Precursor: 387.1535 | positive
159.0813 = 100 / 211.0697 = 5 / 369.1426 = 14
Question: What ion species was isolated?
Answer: [M+H]+
Question: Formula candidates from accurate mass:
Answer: C21H20F6 (-1.8 ppm), C18H21F3N2O4 (+2.3 ppm), C21H20F2N2O3 (+5.2 ppm), C10H23ClN8O6 (+8.6 ppm), C18H27FN2O2S2 (-9.3 ppm); 117 CHNOPSFCl formulas within 10 ppm
Question: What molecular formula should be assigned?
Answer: C18H21F3N2O4
Question: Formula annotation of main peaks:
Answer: 369.1426 C18H20F3N2O3+, 211.0697 C7H10F3N2O2+
Question: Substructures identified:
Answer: carboxylic acid; amide; lactam; benzene ring; trifluoromethyl
Question: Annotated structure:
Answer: Cc1cccc(CC(CNC(=O)C2CC(=O)N(CC(F)(F)F)C2)C(=O)O)c1
Question: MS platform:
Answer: Bruker timsTOF Pro 2
Question: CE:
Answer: 20 eV
Question: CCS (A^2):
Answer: 178.4
